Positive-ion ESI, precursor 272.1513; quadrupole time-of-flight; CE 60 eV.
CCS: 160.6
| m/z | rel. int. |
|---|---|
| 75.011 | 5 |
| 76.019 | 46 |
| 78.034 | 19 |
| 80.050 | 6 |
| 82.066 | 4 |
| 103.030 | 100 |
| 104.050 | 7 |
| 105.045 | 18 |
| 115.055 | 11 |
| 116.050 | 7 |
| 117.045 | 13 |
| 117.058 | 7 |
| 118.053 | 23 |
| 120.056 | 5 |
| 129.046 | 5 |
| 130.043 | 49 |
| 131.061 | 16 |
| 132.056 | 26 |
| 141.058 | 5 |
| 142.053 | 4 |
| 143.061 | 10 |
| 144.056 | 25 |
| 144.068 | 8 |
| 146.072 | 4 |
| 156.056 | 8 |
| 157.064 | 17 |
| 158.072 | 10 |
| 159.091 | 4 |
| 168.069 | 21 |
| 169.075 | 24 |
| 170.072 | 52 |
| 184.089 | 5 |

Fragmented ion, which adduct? [M+H]+
Molecular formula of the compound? C14H17N5O
Structure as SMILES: N#Cc1ccncc1N1CCCC(N2CCNC2=O)C1
